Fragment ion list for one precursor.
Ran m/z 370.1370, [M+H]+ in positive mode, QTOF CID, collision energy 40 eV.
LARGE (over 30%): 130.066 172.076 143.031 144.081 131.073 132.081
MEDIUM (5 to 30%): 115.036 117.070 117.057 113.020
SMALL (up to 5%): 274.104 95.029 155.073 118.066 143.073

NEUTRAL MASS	369.1289
PRECURSOR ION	C20H18F2N3O2+
FORMULA	C20H17F2N3O2
GROUPS	amide, benzene ring, pyrazole, aryl fluoride
SMILES	O=C(COc1ccc(F)cc1F)N1CC(n2cccn2)Cc2ccccc21
